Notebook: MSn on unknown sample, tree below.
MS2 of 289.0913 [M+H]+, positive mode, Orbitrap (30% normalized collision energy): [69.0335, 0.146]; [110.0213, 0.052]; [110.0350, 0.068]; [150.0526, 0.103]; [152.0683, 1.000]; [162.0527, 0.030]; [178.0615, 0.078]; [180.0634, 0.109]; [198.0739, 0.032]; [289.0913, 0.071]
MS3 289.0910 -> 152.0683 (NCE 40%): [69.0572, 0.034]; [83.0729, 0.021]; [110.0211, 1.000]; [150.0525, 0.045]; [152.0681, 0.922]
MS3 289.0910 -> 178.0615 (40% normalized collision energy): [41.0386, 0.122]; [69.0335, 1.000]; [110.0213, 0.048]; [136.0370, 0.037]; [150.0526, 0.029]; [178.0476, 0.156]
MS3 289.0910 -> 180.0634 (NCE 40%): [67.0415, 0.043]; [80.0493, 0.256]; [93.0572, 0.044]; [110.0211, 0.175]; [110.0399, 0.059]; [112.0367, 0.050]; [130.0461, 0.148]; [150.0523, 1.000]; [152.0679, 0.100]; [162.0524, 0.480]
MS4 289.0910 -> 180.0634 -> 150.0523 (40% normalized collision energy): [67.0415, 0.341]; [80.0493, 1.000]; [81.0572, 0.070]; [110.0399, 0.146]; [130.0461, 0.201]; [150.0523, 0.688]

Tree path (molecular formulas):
C11H12F3N4O2+ -(C5H3N3O2)-> C6H9F3N+
C11H12F3N4O2+ -(C3H4F3N)-> C8H8N3O2+
What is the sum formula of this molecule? C11H11F3N4O2. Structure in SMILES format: FC(F)(F)CN1CCC(c2nc(-c3cocn3)no2)C1.
